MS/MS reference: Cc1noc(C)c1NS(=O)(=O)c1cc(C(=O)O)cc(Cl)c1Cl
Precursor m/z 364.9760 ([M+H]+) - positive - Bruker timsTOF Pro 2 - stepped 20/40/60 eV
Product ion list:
<mz_values>69.0452 86.0605 112.0643 132.9615 236.9173 364.9769</mz_values>
<intensity_values>68 28 100 66 64 31</intensity_values>
CCS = 176.5
